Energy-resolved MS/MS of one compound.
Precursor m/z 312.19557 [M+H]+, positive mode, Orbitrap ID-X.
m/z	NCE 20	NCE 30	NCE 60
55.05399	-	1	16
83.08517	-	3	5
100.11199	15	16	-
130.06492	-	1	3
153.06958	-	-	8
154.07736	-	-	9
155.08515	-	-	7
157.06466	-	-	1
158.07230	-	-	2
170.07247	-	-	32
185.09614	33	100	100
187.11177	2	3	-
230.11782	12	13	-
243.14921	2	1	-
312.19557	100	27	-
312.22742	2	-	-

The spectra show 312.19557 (C20H26NO2+) as the strongest signal at low energy, with 185.09614 (C13H13O+) taking its place at high energy.
Fragments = 230.11782 C14H16NO2+; 185.09614 C13H13O+; 170.07247 C12H10O+; 100.11199 C6H14N+; 55.05399 C4H7+
Formula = C20H25NO2
Smiles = COc1ccc2cc(C(C)C(=O)NC3CCCCC3)ccc2c1
